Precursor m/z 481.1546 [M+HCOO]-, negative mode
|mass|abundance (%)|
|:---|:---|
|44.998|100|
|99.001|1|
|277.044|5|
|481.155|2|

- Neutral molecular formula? C20H25FN4O4S
- Functional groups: amide; alcohol; carbamate; thioether; benzene ring; piperazine; imidazole
- What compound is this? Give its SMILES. C1CN(C(=O)OCC)CCN1C(=O)CSc1ncc(CO)n1Cc1ccc(F)cc1
- Instrument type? Orbitrap ID-X
- Which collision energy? NCE 15/20/60 merged
